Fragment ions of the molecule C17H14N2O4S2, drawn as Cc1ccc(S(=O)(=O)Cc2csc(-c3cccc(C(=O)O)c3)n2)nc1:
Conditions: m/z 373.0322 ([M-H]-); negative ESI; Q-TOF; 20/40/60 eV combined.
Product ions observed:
strong (>30%): 107.0379 155.0045 [C6H5NO2S-] 373.0324 [C17H13N2O4S2-]
medium (5-30%): 265.0804 281.0757 329.0419 [C16H13N2O2S2-]
weak (<5%): 91.0425 [C6H5N-] 173.0304 217.0210 [C11H7NO2S-]
Ion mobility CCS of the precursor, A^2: 180.4
